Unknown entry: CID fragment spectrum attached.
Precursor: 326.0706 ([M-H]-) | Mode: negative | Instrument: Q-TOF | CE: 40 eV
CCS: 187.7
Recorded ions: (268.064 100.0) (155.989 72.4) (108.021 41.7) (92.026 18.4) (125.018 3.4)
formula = C14H17NO6S
smiles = O=C(O)COc1ccc(S(=O)(=O)N2CCC23CCOC3)cc1
